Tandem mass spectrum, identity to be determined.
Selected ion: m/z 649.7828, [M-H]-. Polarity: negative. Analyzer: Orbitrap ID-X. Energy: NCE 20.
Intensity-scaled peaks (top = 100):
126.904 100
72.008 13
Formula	C15H12I3NO4
Smiles	Oc1ccc(Oc2c(I)cc(CC(N)C(=O)O)cc2I)cc1I
Name	liothyronine
